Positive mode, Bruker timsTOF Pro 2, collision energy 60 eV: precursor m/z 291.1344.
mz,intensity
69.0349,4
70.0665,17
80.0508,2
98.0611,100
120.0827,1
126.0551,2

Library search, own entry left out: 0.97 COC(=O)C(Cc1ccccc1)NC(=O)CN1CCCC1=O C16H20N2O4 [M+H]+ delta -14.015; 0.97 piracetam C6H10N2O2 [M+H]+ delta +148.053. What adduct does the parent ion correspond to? [M+H]+. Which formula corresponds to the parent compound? C15H18N2O4. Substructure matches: carboxylic acid; amide; lactam; benzene ring. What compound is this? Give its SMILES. O=C(CN1CCCC1=O)NC(Cc1ccccc1)C(=O)O.
